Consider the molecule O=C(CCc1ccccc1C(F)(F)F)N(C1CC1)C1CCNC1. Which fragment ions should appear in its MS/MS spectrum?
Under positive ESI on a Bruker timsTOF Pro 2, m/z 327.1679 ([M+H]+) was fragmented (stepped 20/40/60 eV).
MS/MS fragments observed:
m/z | intensidade
110.0975 | 13
127.1238 | 19
133.0457 | 29
153.0520 | 22
159.0424 | 3
173.0580 | 13
327.1684 | 100
